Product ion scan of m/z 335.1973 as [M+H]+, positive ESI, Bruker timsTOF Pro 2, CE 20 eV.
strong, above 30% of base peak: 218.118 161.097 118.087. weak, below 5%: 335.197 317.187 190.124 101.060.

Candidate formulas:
C18H26N2O4 (+2.3 ppm), C21H25F3 (-2.4 ppm), C16H23FN6O (-5.1 ppm), C15H30N2O4S (-7.8 ppm), C16H25F3N2O2 (+9.6 ppm); 28 CHNOPSFCl formulas within 10 ppm
Neutral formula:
C18H26N2O4
The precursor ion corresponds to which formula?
C18H27N2O4+
Main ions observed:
218.118 C13H16NO2+; 161.097 C11H13O+; 118.087 C5H12NO2+; 101.060 C5H9O2+
What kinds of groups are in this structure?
amide, benzene ring
SMILES:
CC(C)(C)c1ccc(C(=O)NCC(=O)NCC2OCCCO2)cc1
